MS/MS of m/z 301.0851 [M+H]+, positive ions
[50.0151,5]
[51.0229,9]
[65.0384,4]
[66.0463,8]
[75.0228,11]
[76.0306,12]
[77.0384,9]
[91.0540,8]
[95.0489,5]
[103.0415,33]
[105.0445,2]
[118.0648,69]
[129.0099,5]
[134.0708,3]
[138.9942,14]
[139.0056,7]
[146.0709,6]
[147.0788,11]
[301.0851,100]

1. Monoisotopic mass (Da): 300.0778
2. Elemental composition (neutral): C15H13ClN4O
3. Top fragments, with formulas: 138.9942 C7H4ClO+; 118.0648 C8H8N+; 103.0415 C7H5N+
4. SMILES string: Cn1nnc2cc(CNC(=O)c3cccc(Cl)c3)ccc21
5. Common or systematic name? 3-CHLORO-N-[(1-METHYL-1H-1,2,3-BENZOTRIAZOL-5-YL)METHYL]BENZAMIDE
6. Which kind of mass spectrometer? Orbitrap ID-X, MSn scans merged into one pseudo-MS2
7. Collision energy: merged NCE 20/40/45/60
